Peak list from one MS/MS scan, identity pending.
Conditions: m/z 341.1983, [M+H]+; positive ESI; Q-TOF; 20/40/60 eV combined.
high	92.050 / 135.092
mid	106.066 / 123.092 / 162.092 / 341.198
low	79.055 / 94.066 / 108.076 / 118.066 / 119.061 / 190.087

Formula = C19H24N4O2
Smiles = CCC(=O)NC(C(=O)NCc1cccnc1N(C)C)c1ccccc1
